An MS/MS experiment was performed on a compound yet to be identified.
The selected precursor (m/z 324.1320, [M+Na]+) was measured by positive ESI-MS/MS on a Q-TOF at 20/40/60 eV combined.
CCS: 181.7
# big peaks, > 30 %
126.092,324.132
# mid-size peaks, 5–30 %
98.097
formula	C16H19N3O3
smiles	Cn1cnc2cc(C(=O)OCCN3CCCCC3=O)ccc21
